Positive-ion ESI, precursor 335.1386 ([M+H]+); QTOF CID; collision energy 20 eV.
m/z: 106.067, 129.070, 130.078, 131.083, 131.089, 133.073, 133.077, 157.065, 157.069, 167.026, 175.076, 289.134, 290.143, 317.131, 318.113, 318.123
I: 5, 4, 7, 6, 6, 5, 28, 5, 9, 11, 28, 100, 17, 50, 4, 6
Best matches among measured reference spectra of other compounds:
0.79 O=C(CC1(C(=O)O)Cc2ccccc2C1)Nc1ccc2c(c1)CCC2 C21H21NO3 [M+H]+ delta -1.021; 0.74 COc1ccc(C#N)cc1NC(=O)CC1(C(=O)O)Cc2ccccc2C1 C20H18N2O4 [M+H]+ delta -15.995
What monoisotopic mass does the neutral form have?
334.1317
What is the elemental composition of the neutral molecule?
C20H18N2O3
Assign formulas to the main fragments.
317.131 C20H17N2O2+, 289.134 C19H17N2O+, 175.076 C11H11O2+
Neutral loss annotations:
H2O (water) to 317.131, CH2O2 (formic acid (or H2O + CO)) to 289.134
Proper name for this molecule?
2-({[4-(cyanomethyl)phenyl]carbamoyl}methyl)-2,3-dihydro-1H-indene-2-carboxylic acid
SMILES:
N#CCc1ccc(NC(=O)CC2(C(=O)O)Cc3ccccc3C2)cc1
